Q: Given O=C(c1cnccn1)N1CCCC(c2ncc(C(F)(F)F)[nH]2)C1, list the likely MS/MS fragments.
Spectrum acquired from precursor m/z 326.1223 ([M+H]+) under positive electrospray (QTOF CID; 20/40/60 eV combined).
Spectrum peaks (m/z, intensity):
326.123	100
306.117	28
183.074	20
181.078	20
203.080	19
79.030	16
201.084	11
163.067	4
161.072	4
191.081	4
107.024	4
149.033	3
168.050	3
187.049	3
171.074	3
136.053	2
157.058	2
Collision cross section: 167.7
